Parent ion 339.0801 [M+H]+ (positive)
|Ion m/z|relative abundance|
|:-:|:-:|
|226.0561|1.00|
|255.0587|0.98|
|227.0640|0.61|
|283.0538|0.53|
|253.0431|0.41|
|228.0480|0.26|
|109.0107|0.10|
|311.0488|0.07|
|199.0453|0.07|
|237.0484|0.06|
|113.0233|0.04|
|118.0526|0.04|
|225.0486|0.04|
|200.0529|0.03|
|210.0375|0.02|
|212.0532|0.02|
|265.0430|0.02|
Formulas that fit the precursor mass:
C18H14N2O3S (+0.9 ppm), C10H13ClF6N4 (-1.4 ppm), C11H20ClN4O2PS (-1.4 ppm), C16H16FO5P (+2.6 ppm), C14H13F2N4O2P (-4.7 ppm); 55 CHNOPSFCl formulas within 5 ppm
Deduce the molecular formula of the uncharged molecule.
C18H14N2O3S
Ion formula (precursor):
C18H15N2O3S+
Main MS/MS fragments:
311.0488 C16H11N2O3S+, 283.0538 C15H11N2O2S+, 255.0587 C14H11N2OS+, 253.0431 C14H9N2OS+, 237.0484 C14H9N2S+, 227.0640 C13H11N2S+, 226.0561 C13H10N2S+, 113.0233 C5H5O3+
Tentative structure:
O=C(Nc1ccc(-c2nc3ccccc3s2)cc1)C1=COCCO1
MS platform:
Orbitrap ID-X
Which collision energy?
NCE 60
